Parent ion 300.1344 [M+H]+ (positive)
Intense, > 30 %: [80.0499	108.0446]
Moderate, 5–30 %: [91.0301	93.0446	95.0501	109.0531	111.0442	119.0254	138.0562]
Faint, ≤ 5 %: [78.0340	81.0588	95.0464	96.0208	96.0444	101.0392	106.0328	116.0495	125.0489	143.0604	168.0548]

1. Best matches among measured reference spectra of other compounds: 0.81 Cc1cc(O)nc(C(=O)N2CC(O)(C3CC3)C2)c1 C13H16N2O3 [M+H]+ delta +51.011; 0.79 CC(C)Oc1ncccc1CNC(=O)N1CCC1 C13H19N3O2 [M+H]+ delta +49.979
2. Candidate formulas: C16H17N3O3 (+0.4 ppm), C8H21N5O5S (+2.6 ppm), C11H17F4N3O2 (+4.8 ppm), C16H20ClF2N (+6.3 ppm); 31 CHNOPSFCl formulas within 10 ppm
3. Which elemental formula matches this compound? C16H17N3O3
4. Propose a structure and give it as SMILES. COc1ccc(NC(=O)c2cc(C#N)c[nH]2)cc1OC(C)C
5. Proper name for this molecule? 4-cyano-N-[4-methoxy-3-(propan-2-yloxy)phenyl]-1H-pyrrole-2-carboxamide
6. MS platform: Bruker timsTOF Pro 2
7. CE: 60 eV
8. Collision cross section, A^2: 252.0
